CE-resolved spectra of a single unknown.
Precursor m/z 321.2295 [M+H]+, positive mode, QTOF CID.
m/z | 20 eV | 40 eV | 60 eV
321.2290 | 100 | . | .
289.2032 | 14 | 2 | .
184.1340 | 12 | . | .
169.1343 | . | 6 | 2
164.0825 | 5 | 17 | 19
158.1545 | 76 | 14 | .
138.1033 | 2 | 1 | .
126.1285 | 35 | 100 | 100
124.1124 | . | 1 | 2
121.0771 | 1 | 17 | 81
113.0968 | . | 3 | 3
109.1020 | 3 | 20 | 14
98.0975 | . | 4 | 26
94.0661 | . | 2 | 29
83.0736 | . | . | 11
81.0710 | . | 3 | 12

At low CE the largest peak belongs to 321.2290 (C17H29N4O2+); by high CE, 126.1285 (C8H16N+) is largest.
1. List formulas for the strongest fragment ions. 289.2032 C16H25N4O+, 184.1340 C10H18NO2+, 164.0825 C8H10N3O+, 158.1545 C9H20NO+, 126.1285 C8H16N+, 121.0771 C7H9N2+, 109.1020 C8H13+, 98.0975 C6H12N+
2. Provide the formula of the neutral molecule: C17H28N4O2
3. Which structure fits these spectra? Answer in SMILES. CCCC1(COC)CCCN1C(=O)NC1CCc2[nH]ncc2C1
